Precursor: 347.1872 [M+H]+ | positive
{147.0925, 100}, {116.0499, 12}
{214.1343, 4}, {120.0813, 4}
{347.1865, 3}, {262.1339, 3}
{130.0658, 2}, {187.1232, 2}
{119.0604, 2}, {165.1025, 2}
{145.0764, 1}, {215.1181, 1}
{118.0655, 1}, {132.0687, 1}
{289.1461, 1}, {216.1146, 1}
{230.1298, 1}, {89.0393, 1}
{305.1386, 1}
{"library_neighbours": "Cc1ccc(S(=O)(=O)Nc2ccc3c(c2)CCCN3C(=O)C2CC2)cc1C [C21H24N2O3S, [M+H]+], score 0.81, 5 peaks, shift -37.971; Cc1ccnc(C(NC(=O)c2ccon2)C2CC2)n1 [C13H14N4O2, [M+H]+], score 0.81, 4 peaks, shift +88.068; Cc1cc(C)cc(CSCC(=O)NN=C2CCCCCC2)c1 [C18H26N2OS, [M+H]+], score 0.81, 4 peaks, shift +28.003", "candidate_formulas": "C13H24ClFN8 (+0.8 ppm), C21H22N4O (+1.6 ppm), C12H29Cl2FN6 (-4.5 ppm); 45 CHNOPSFCl formulas within 10 ppm", "formula": "C21H22N4O", "fragments": "214.1343 C13H16N3+; 147.0925 C9H11N2+; 116.0499 C8H6N+", "smiles": "C=CCN(Cc1cccc(C#N)c1)C(=O)c1cc(N2CCCC2)ccn1", "name": "N-[(3-cyanophenyl)methyl]-N-(prop-2-en-1-yl)-4-(pyrrolidin-1-yl)pyridine-2-carboxamide", "instrument": "Bruker timsTOF Pro 2", "collision_energy": "40 eV", "ccs": "187.2"}
